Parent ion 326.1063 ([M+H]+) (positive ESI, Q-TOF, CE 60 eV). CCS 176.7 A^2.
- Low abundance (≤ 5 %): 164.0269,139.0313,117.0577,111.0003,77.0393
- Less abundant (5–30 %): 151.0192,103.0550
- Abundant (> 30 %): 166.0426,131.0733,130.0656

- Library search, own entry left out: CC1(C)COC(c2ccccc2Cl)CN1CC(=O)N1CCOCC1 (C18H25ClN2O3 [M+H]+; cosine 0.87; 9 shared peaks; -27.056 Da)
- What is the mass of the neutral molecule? 325.0982
- MolecularFormula: C18H16ClN3O
- What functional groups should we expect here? aniline nitrogen, benzene ring, pyrimidine, aryl chloride
- Translate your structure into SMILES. Cn1c(CN2CCc3c(Cl)cccc32)nc2ccccc2c1=O
